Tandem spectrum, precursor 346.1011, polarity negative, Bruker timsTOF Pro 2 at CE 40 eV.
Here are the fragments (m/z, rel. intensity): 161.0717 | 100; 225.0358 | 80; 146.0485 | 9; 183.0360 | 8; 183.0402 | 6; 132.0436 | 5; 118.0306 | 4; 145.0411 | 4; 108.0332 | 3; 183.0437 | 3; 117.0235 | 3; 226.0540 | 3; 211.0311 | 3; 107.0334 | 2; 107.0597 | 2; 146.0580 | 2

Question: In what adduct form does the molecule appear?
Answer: [M-H]-
Question: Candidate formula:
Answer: C17H15F2N3O3
Question: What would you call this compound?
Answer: 5-[3-(difluoromethoxy)phenyl]-N-[(3-methoxyphenyl)methyl]-1,3,4-oxadiazol-2-amine
Question: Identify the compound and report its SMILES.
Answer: COc1cccc(CNc2nnc(-c3cccc(OC(F)F)c3)o2)c1
